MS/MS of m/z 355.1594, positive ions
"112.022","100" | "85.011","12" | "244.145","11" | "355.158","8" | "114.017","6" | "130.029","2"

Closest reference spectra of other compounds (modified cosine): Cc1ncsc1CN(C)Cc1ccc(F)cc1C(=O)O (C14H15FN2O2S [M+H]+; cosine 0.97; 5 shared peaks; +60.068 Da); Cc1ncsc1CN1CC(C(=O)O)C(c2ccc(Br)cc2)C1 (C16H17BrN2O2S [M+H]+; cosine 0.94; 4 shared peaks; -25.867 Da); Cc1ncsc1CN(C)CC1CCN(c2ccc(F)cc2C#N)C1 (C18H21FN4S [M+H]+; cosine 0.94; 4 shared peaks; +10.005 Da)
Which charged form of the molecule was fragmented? [M+H]+
Enter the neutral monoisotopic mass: 354.1514
Determine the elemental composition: C19H22N4OS
Groups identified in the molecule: amide, tertiary amine, nitrile, benzene ring, pyrrolidine, thiazole
What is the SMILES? Cc1ncsc1CN(C)CC1CCN(C(=O)c2ccc(C#N)cc2)C1
MS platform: Bruker timsTOF Pro 2
Energy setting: stepped 20/40/60 eV
CCS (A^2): 186.1
